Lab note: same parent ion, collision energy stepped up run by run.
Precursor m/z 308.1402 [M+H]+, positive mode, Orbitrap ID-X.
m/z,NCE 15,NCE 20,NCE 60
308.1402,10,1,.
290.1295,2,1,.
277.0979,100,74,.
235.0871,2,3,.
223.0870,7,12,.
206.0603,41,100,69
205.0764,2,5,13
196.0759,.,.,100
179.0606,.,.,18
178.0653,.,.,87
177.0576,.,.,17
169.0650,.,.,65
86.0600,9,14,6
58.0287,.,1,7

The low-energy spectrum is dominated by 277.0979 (C17H13N2O2+), the high-energy spectrum by 196.0759 (C13H10NO+).
What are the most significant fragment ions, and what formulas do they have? 277.0979 C17H13N2O2+; 223.0870 C14H11N2O+; 206.0603 C14H8NO+; 205.0764 C14H9N2+; 196.0759 C13H10NO+; 178.0653 C13H8N+; 177.0576 C13H7N+; 86.0600 C4H8NO+. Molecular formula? C18H17N3O2. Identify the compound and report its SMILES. CNC(=O)CCNC(=O)c1ccccc1-c1ccccc1C#N.
